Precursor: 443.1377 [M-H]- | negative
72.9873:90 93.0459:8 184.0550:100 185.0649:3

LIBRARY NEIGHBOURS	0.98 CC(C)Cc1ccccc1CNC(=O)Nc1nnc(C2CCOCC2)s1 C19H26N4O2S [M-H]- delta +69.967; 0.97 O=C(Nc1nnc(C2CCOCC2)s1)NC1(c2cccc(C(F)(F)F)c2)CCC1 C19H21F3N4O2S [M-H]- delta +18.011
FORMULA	C19H23F3N4O3S
FRAGMENTS	184.0550 C7H10N3OS-; 93.0459 C5H5N2-
GROUPS	alcohol, urea, benzene ring, trifluoromethyl
SMILES	O=C(NCC(CO)Cc1ccccc1C(F)(F)F)Nc1nnc(C2CCOCC2)s1
INSTRUMENT	Bruker timsTOF Pro 2
COLLISION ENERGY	60 eV
CCS	211.0
